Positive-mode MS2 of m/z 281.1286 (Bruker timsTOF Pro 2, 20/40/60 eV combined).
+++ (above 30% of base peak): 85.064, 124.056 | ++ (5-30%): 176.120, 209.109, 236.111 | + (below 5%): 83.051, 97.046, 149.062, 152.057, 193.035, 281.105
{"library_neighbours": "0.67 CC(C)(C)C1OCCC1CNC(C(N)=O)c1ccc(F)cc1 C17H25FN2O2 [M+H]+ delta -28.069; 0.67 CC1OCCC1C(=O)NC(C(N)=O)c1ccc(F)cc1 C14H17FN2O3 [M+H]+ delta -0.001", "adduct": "[M+H]+", "neutral_mass": "280.1223", "formula": "C14H17FN2O3", "groups": "amide; benzene ring; aryl fluoride", "smiles": "NC(=O)C(NC(=O)C1CCCCO1)c1ccc(F)cc1", "name": "2-(4-fluorophenyl)-2-[(oxan-2-yl)formamido]acetamide"}
